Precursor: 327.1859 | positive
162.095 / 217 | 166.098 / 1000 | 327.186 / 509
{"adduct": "[M+H]+", "candidate_formulas": "C12H27FN4O3S (-0.5 ppm), C15H32ClO3P (+2.6 ppm), C15H26N4O2S (+3.0 ppm); 30 CHNOPSFCl formulas within 10 ppm", "formula": "C15H26N4O2S", "smiles": "CC(C)c1nn(C)cc1NC(=O)N(CCO)C1CCSCC1", "name": "1-(2-hydroxyethyl)-3-[1-methyl-3-(propan-2-yl)-1H-pyrazol-4-yl]-1-(thian-4-yl)urea", "instrument": "Bruker timsTOF Pro 2", "collision_energy": "20 eV", "ccs": "186.7"}
